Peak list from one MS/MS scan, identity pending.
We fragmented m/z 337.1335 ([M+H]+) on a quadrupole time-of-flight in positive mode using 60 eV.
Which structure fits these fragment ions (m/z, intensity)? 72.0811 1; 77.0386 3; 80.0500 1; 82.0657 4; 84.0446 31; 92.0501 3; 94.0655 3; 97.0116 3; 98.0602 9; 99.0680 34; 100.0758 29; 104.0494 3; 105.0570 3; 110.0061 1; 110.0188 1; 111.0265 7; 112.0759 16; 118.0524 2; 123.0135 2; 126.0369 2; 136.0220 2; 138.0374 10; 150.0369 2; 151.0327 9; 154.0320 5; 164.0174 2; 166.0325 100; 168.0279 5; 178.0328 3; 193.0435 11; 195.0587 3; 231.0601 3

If [M+H]+ is correct, the neutral compound is 337.1335 - 1.0073 = 336.1262 Da.
66 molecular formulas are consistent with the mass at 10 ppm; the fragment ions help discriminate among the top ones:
C15H20N4O3S +1.8 ppm, 100%
C10H15F3N8O2 -2.3 ppm, 100%
C9H21N8O2PS +4.9 ppm, 99%
C12H18F2N4O5 +5.0 ppm, 99%
C13H17FN8S -5.6 ppm, 98%
Candidates C15H20N4O3S and C10H15F3N8O2 explain the spectrum equally; C15H20N4O3S is correct (+1.8 ppm, RDBE 8).
Major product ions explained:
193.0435 C9H9N2OS+, loss of C6H12N2O2
151.0327 C7H7N2S+, loss of C8H14N2O3
112.0759 C6H10NO+, loss of C9H11N3O2S
100.0758 C5H10NO+, loss of C10H11N3O2S; methylene-morpholinium
98.0602 C5H8NO+, loss of C10H13N3O2S
84.0446 C4H6NO+, loss of C11H15N3O2S
82.0657 C5H8N+, loss of C10H13N3O3S
Pieces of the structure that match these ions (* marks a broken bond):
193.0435 *Cc1nc2sc(C)c(C)c2c(=O)[nH]1
112.0759 *CN1CCOC(C)C1*
100.0758 *C1C(C)OCCN1*
98.0602 *C1C(C)OCCN1*
Annotation: Cc1sc2nc(CN3CCOC(C)C3C(N)=O)[nH]c(=O)c2c1C, C15H20N4O3S
